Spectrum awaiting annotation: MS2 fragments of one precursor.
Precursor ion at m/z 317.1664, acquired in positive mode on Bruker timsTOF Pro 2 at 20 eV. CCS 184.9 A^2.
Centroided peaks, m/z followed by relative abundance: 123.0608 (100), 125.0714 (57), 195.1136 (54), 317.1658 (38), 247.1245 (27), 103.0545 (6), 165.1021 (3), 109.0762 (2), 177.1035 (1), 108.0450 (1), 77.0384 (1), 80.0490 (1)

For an [M+H]+ ion, the uncharged species has mass 317.1664 - 1.0073 = 316.1591 Da.
Mass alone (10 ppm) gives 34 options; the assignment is C18H21FN2O2, error +1.3 ppm, RDBE 9.
Interpretation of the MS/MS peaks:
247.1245 C14H16FN2O+, loss of C4H6O
195.1136 C10H15N2O2+, loss of C8H7F
125.0714 C6H9N2O+, loss of C12H13FO
123.0608 C8H8F+, loss of C10H14N2O2
103.0545 C8H7+, loss of C10H15FN2O2
Here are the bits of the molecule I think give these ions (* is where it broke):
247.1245 *Oc1cc(CNC(C)c2cccc(F)c2)ccn1
195.1136 *NCc1ccnc(OC2CCOC2)c1
125.0714 *NCc1ccnc(O*)c1
123.0608 *C(C)c1cccc(F)c1
The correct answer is [1-(3-fluorophenyl)ethyl]({[2-(oxolan-3-yloxy)pyridin-4-yl]methyl})amine, C18H21FN2O2, SMILES c1cc(F)cc(C(C)NCc2ccnc(OC3CCOC3)c2)c1.
